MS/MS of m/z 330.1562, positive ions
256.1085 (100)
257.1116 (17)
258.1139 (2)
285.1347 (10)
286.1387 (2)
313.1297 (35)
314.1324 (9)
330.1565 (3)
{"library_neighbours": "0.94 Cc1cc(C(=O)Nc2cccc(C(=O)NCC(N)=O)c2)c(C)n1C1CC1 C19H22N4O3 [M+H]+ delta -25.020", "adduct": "[M+H]+", "formula": "C16H19N5O3", "fragments": "313.1297 C16H17N4O3+, 285.1347 C15H17N4O2+, 256.1085 C14H14N3O2+", "smiles": "CCn1nc(C)cc1C(=O)Nc1cccc(C(=O)NCC(N)=O)c1", "instrument": "Bruker timsTOF Pro 2", "collision_energy": "20 eV", "ccs": "167.2"}
